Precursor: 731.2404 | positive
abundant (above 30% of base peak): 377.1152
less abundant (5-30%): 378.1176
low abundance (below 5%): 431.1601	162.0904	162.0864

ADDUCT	[2M+Na]+
FORMULA	C16H22N2O5S
GROUPS	carboxylic acid, amide, sulfonamide, benzene ring, piperidine
SMILES	NS(=O)(=O)Cc1cccc(C(=O)N2CCCCC2CCC(=O)O)c1
NAME	3-{1-[3-(sulfamoylmethyl)benzoyl]piperidin-2-yl}propanoic acid
INSTRUMENT	Bruker timsTOF Pro 2
COLLISION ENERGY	40 eV
CCS	252.9
